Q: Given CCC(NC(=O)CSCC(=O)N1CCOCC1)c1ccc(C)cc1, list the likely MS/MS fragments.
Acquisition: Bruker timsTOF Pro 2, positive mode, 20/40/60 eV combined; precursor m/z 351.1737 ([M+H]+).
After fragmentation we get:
77.0387 3
79.0542 4
86.0601 3
100.0757 10
103.0544 3
105.0701 100
133.1016 44
174.0586 13
202.0537 17
219.0802 20
